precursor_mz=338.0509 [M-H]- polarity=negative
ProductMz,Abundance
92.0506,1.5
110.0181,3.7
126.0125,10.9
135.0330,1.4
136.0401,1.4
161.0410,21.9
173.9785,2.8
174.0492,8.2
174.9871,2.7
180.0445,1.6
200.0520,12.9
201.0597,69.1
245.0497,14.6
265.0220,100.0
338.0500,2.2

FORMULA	C15H14FNO5S
FRAGMENTS	265.0220 C12H8FNO3S-; 110.0181 C6H3FO-
GROUPS	carboxylic acid; aniline nitrogen; sulfonamide; benzene ring; aryl fluoride
SMILES	CCOc1cc(S(=O)(=O)Nc2ccc(C(=O)O)cc2)ccc1F
NAME	4-(3-ethoxy-4-fluorobenzenesulfonamido)benzoic acid
INSTRUMENT	Bruker timsTOF Pro 2
COLLISION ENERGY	40 eV
CCS	176.9
